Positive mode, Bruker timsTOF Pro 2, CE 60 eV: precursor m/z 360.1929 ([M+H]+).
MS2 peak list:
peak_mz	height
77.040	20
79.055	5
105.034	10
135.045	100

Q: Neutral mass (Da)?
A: 359.1845
Q: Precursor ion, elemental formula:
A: C19H26N3O4+
Q: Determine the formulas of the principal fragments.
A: 135.045 C8H7O2+; 105.034 C7H5O+; 77.040 C6H5+
Q: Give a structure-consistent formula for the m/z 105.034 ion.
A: C7H5O+
Q: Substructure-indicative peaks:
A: 135.045 = methylenedioxybenzyl or methoxybenzoyl; 77.040 = phenyl
Q: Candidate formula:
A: C19H25N3O4
Q: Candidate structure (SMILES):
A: OC(COCc1ccc2c(c1)OCO2)CN1CCC(c2ccn[nH]2)CC1
